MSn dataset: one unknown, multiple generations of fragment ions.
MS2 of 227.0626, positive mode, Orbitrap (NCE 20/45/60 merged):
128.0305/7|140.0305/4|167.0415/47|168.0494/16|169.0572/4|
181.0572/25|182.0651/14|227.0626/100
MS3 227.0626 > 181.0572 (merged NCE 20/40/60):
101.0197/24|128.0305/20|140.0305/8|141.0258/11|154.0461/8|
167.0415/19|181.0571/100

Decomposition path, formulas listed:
C10H9F2N2O2+ -(CH2O2)-> C9H7F2N2+
Q: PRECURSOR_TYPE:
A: [M+H]+
Q: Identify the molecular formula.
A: C10H8F2N2O2
Q: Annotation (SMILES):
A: Cc1nc2cc(F)c(F)cc2n1CC(=O)O
